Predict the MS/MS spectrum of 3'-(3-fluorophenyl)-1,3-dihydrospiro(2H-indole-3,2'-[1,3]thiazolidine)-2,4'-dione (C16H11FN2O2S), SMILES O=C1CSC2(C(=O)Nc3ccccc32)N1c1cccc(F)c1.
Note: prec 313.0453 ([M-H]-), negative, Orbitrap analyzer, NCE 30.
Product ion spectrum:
313.044 13
279.057 3
269.054 80
254.031 2
249.048 8
239.062 16
235.067 100
176.017 67
151.997 2
148.022 12
116.050 8
41.998 2
